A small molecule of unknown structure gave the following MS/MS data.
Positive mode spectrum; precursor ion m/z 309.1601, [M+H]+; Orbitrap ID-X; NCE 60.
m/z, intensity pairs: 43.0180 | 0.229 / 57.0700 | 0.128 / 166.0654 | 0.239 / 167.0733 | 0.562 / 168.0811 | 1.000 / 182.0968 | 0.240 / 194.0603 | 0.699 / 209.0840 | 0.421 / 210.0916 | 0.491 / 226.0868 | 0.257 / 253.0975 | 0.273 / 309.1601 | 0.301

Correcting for [M+H]+, the parent compound comes out at 309.1601 - 1.0073 = 308.1528 Da.
15 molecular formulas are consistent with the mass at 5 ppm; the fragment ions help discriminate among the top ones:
C11H22ClFN6O +0.2 ppm, 35%
C10H22FN6O2P +0.8 ppm, 78%
C12H20N8S -1.1 ppm, 37%
C19H20N2O2 +1.1 ppm, 100%
C9H18F2N8O2 +2.4 ppm, 78%
Chosen: C19H20N2O2. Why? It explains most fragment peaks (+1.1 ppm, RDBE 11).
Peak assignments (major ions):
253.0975 C15H13N2O2+, loss of butene (C4H8)
210.0916 C14H12NO+, loss of C5H9NO
209.0840 C14H11NO+, loss of C5H10NO
194.0603 C13H8NO+, loss of C6H13NO
182.0968 C13H12N+, loss of C6H9NO2
168.0811 C12H10N+, loss of C7H11NO2
167.0733 C12H9N+, loss of C7H12NO2
Fragment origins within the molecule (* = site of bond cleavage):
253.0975 *NC(=O)c1cc(-c2ccc(C)o2)nc2ccccc12
210.0916 *c1cc(-c2ccc(C)o2)nc2ccccc12
209.0840 *c1cc(-c2ccc(C)o2)nc2ccccc12
194.0603 *c1ccc(-c2cc(*)c3ccccc3n2)o1
Match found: C19H20N2O2 / CCCCNC(=O)c1cc(-c2ccc(C)o2)nc2ccccc12
